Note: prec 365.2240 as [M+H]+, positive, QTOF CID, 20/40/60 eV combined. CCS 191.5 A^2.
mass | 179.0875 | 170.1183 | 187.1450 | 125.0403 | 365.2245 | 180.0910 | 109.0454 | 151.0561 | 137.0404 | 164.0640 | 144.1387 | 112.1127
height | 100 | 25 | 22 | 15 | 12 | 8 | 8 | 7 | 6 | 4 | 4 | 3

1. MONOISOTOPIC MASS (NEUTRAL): 364.2162
2. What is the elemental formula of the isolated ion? C20H30FN2O3+
3. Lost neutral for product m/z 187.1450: C11H11FO
4. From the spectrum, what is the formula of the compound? C20H29FN2O3
5. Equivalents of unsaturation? 7
6. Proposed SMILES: COCC1(C)CCN(C(=O)NC2CC(C)(C)Oc3cc(F)ccc32)CC1
7. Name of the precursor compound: N-(7-fluoro-2,2-dimethyl-3,4-dihydro-2H-1-benzopyran-4-yl)-4-(methoxymethyl)-4-methylpiperidine-1-carboxamide
